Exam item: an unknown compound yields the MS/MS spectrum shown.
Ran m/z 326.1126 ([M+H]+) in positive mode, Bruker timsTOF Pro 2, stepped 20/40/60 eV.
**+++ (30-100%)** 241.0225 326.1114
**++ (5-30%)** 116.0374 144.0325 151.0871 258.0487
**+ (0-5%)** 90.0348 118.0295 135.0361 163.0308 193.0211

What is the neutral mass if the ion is [M+H]+? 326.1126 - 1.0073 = 325.1053 Da.
Of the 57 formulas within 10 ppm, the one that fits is C15H14F3N3O2 (+4.7 ppm, RDBE 9).
Diagnostic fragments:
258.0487 C10H7F3N3O2+, loss of C5H8
241.0225 C10H4F3N2O2+, loss of C5H11N
193.0211 C9H3F2N2O+, loss of C6H12FNO
116.0374 C7H4N2+, loss of C8H11F3NO2
Explained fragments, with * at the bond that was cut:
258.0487 *NC(=O)c1cccc(-c2noc(C(F)(F)F)n2)c1
241.0225 *C(=O)c1cccc(-c2noc(C(F)(F)F)n2)c1
Spectrum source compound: CC1(CNC(=O)c2cccc(-c3noc(C(F)(F)F)n3)c2)CC1, C15H14F3N3O2.
